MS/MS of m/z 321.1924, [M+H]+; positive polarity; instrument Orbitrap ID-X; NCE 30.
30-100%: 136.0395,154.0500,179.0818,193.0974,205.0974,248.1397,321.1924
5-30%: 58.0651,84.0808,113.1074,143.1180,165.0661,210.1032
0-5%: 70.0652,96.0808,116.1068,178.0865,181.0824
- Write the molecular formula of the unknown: C16H24N4O3
- Structure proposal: CCNC(=O)CN1CCCN(C(=O)c2cccn(C)c2=O)CC1
